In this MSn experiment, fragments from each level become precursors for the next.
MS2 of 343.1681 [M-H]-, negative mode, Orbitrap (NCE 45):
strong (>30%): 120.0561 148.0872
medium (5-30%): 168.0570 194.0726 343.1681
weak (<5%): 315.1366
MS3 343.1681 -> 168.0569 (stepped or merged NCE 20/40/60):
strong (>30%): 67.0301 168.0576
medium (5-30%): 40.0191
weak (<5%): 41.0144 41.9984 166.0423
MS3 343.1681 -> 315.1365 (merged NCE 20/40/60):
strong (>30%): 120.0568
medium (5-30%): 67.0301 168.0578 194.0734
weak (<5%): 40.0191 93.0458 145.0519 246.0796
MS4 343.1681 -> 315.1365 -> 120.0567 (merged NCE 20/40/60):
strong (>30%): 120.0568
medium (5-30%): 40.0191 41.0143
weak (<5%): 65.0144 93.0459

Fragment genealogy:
C17H20FN6O- -(C2H4)-> C15H16FN6O- -(C9H10FN3O)-> C6H6N3-
formula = C17H21FN6O
smiles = Cc1nc(N2CCN(c3cc(C4CCC4)ncn3)CC2)[nH]c(=O)c1F
name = 2-[4-(6-cyclobutylpyrimidin-4-yl)piperazin-1-yl]-5-fluoro-6-methyl-3,4-dihydropyrimidin-4-one
